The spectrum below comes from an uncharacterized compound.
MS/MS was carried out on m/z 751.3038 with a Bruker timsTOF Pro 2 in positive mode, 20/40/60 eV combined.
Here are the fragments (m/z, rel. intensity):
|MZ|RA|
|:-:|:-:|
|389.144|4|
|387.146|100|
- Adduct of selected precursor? [2M+Na]+
- Neutral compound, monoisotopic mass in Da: 364.1569
- Fragment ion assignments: 387.146 C17H24N4NaO3S+
- What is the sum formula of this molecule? C17H24N4O3S
- What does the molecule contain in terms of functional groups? amide, sulfonamide, pyridine, piperidine
- Which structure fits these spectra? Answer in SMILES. CCCC1CCCN(C(=O)CNS(=O)(=O)c2c[nH]c3ncccc23)C1
